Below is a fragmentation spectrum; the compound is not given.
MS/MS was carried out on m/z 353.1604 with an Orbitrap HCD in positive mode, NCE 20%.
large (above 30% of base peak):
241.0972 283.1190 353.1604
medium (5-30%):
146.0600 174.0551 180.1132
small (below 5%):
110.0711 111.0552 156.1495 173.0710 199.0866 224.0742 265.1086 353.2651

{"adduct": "[M+H]+", "formula": "C19H20N4O3", "smiles": "CC(C)c1nc(C2CN(C(=O)c3ccc4ccccc4n3)CCO2)no1"}
